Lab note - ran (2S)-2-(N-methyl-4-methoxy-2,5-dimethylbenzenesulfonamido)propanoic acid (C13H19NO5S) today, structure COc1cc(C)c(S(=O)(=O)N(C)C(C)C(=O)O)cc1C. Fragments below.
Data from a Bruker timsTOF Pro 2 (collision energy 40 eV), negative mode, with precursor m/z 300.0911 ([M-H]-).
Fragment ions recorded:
63.9612/3% | 91.9801/3% | 120.0575/50% | 135.0816/100% | 136.0527/31% | 148.0773/3% | 149.0843/11% | 184.0196/53% | 199.0434/77% | 213.0461/7% | 228.0697/27%
